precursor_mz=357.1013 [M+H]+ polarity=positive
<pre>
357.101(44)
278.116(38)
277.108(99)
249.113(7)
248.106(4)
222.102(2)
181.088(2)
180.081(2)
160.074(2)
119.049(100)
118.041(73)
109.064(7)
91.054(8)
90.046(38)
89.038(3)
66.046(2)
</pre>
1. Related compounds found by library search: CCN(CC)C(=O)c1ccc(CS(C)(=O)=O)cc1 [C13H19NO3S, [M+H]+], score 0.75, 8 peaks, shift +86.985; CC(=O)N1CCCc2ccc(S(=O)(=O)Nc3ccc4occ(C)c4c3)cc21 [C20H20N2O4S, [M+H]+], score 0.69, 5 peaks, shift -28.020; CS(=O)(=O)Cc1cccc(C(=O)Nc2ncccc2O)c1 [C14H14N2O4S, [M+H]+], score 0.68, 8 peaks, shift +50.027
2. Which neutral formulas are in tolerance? C17H16N4O3S (-0.8 ppm), C12H20O12 (-4.1 ppm), C12H11F3N8O2 (-4.7 ppm); 55 CHNOPSFCl formulas within 5 ppm
3. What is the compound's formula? C17H16N4O3S
4. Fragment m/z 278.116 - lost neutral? CH3O2S
5. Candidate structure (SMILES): CS(=O)(=O)Cc1ccc(C(=O)Nc2cccc(-c3ncn[nH]3)c2)cc1
6. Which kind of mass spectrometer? Orbitrap ID-X
7. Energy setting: stepped or merged NCE 20/30/60
